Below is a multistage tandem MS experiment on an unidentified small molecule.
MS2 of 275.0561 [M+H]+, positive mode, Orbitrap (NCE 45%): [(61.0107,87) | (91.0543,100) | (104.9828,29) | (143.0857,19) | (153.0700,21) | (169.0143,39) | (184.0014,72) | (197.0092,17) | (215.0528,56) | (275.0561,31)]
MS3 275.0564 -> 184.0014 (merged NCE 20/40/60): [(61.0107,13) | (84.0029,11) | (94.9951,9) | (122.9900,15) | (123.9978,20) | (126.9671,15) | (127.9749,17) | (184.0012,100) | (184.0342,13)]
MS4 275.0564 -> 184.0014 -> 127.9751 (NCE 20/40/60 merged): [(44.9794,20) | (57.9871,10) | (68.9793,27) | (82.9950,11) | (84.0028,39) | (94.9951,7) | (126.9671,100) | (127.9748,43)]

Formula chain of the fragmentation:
C15H15OS2+ -(C7H7)-> C8H8OS2+ -(C3H4O)-> C5H4S2+
Which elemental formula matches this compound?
C15H14OS2
Structural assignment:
O=C1C(=Cc2ccccc2)CCC1=C1SCCS1
